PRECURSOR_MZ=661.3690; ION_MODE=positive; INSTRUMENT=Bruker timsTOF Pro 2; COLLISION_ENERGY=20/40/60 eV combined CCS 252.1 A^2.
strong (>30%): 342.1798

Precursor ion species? [2M+Na]+
State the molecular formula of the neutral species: C17H25N3O3
Write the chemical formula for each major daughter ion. 342.1798 C17H25N3NaO3+
